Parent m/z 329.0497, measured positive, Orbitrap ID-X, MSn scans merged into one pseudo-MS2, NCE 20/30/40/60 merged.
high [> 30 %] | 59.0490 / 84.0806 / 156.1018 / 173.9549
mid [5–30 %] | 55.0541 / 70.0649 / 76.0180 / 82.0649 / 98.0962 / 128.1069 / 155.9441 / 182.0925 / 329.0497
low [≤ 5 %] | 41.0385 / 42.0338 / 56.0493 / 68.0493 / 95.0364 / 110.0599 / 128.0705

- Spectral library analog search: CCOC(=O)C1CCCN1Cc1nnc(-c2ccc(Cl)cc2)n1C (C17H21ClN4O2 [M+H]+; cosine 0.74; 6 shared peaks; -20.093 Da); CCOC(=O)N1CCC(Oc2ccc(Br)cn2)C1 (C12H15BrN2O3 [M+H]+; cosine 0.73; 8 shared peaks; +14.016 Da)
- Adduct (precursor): [M+H]+
- Elemental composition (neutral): C13H17BrN2O3
- Key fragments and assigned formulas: 173.9549 C5H5BrNO+, 156.1018 C8H14NO2+, 128.1069 C7H14NO+, 98.0962 C6H12N+, 84.0806 C5H10N+, 82.0649 C5H8N+, 70.0649 C4H8N+, 59.0490 C3H7O+
- how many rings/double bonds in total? 6
- Structure, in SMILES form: CCOCC(=O)N1CCC(Oc2ncccc2Br)C1
